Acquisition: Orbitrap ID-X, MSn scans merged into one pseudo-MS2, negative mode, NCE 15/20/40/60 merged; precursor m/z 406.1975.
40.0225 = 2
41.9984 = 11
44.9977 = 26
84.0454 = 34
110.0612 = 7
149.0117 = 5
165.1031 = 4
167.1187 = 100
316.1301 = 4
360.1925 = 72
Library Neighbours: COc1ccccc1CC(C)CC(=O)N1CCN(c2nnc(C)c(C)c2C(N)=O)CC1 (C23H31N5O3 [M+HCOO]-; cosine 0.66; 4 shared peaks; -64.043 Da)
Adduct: [M+HCOO]-
Formula: C19H27N3O4
Fragments: 360.1925 C19H26N3O4-; 167.1187 C9H15N2O-; 84.0454 C4H6NO-
Neutral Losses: CH2O2 (formic acid from the adduct) to 360.1925
Diagnostic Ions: 41.9984 = cyanate
Rdbe: 8
Smiles: C1CN(C(=O)Nc2ccc(OC)c(OCC)c2)CCC1NC(=O)C1CC1
